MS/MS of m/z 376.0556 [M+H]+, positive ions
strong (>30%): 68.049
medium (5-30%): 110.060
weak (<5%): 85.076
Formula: C14H18ClN3O3S2
Fragments: 110.060 C6H8NO+, 85.076 C4H9N2+, 68.049 C4H6N+
Rdbe: 7
Groups: tertiary amine, sulfonamide, piperazine, thiophene, aryl chloride
Smiles: C1CN(S(=O)(=O)c2ccc(Cl)s2)CCN1Cc1c(C)noc1C
Name: 1-[(5-chlorothiophen-2-yl)sulfonyl]-4-[(3,5-dimethyl-1,2-oxazol-4-yl)methyl]piperazine
Instrument: Bruker timsTOF Pro 2
Collision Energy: 60 eV
Ccs: 182.6
